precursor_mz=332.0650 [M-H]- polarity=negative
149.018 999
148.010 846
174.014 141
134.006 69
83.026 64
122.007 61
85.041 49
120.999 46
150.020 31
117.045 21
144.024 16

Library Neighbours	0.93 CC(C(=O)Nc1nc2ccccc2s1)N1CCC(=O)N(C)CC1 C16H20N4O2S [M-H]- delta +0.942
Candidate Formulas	C21H13ClFN (+0.7 ppm), C14H15N5OS2 (+1.4 ppm), C9H19NO10S (-2.1 ppm), C9H7F4N9O (+3.9 ppm); 82 CHNOPSFCl formulas within 10 ppm
Formula	C14H15N5OS2
Smiles	c1ccc2sc(NCC3CN(c4nncs4)CCO3)nc2c1
Instrument	Bruker timsTOF Pro 2
Collision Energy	60 eV
Ccs	177.6
